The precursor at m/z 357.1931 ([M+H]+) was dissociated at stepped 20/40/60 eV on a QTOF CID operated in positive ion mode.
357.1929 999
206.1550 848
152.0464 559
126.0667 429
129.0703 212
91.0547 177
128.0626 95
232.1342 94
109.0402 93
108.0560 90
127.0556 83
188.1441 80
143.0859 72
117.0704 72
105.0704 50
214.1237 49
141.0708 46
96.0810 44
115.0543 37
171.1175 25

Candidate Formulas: C17H29N2O4P (-1.9 ppm), C18H32Cl2F2 (+2.6 ppm), C19H24N4O3 (+2.8 ppm), C19H27ClF2N2 (+7.7 ppm), C12H29N4O6P (+9.4 ppm); 49 CHNOPSFCl formulas within 10 ppm
Formula: C19H24N4O3
Precursor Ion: C19H25N4O3+
Diagnostic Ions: 91.0547 = benzyl/tropylium
Smiles: COc1nccc(NC(=O)N2CCCC(CO)(Cc3ccccc3)C2)n1
